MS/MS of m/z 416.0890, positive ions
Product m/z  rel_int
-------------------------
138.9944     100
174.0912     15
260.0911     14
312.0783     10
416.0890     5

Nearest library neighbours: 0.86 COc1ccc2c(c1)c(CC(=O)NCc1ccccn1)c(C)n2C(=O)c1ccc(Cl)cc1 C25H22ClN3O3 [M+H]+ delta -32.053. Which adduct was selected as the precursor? [M+H]+. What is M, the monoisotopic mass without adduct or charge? 415.0823. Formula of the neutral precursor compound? C21H18ClNO6. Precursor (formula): C21H19ClNO6+. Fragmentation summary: 312.0783 C18H15ClNO2+, 260.0911 C14H14NO4+, 174.0912 C11H12NO+, 138.9944 C7H4ClO+. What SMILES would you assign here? COc1ccc2c(c1)c(CC(=O)OCC(=O)O)c(C)n2C(=O)c1ccc(Cl)cc1. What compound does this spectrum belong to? acemetacin. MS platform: Orbitrap ID-X. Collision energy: NCE 15%.
